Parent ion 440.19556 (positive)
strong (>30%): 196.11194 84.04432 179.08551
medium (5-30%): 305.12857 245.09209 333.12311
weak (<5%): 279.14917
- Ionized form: [M+H]+
- So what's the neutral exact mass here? 439.1896
- What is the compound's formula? C27H25N3O3
- Degrees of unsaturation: 17
- Annotated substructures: amide; imide; urea; benzene ring
- Predicted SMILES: Cc1cccc(N2C(=O)NC(CCC(=O)N3Cc4ccccc4-c4ccccc4C3)C2=O)c1
- MS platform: Orbitrap ID-X
- CE: NCE 30%
